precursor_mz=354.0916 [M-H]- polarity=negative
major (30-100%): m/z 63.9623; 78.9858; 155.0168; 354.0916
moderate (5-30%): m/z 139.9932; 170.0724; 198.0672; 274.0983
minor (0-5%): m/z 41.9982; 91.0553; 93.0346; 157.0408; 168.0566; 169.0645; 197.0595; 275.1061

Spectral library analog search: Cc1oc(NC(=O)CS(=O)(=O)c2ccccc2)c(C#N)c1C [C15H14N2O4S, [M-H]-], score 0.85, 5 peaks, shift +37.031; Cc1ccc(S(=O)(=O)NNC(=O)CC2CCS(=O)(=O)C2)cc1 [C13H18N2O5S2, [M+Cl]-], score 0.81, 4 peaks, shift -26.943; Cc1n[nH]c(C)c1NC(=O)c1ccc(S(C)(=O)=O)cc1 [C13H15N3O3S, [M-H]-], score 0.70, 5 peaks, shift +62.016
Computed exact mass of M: 355.0991
Which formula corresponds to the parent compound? C18H17N3O3S
Note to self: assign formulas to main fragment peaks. 155.0168 C7H7O2S-; 78.9858 CH3O2S-; 63.9623 O2S-
Notes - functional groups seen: amide; sulfone; benzene ring; imidazole
Top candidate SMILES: Cn1ccnc1-c1cccc(NC(=O)c2ccc(S(C)(=O)=O)cc2)c1
Which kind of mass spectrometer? Orbitrap ID-X, MSn scans merged into one pseudo-MS2
CE: stepped or merged NCE 20/40/45/60
